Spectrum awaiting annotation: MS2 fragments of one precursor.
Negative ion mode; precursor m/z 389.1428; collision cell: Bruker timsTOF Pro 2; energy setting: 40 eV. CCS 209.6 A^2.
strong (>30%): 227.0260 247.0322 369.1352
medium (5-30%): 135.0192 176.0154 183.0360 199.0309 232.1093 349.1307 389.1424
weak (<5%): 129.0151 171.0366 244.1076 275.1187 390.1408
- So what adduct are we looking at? [M-H]-
- Which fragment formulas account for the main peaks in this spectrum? 369.1352 C19H18FN4O3-, 349.1307 C19H17N4O3-, 247.0322 C12H5F2N2O2-, 232.1093 C12H14N3O2-, 227.0260 C12H4FN2O2-, 199.0309 C11H4FN2O-, 183.0360 C11H4FN2-, 135.0192 C6H3N2O2-
- Composition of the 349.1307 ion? C19H17N4O3-
- Assigned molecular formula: C19H20F2N4O3
- What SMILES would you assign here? O=C(Nc1ccc(Oc2cccc(F)c2F)nc1)N1CCN2CCOCC2C1
